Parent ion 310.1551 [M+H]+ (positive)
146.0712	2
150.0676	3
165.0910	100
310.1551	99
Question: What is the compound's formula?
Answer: C18H19N3O2
Question: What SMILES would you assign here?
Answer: COc1ccc(CCNc2cnc3ccccc3n2)cc1OC
Question: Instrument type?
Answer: Orbitrap ID-X
Question: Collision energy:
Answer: 20% (normalized)
